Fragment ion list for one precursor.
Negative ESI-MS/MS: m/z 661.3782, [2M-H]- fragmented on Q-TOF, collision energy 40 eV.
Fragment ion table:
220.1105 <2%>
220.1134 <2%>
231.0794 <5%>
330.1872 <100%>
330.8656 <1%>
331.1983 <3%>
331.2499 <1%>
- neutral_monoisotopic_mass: 331.1930
- Formula, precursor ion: C30H57N6O6S2-
- Top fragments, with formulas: 231.0794 C9H15N2O3S-
- Note: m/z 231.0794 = C9H15N2O3S-
- Molecular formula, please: C15H29N3O3S
- What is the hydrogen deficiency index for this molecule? 3
- What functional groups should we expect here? amide, sulfonamide, piperidine
- Structure, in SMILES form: CC1CCCN(S(=O)(=O)NCCNC(=O)CC2CCCC2)C1
- What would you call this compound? 2-cyclopentyl-N-(2-{[(3-methylpiperidin-1-yl)sulfonyl]amino}ethyl)acetamide
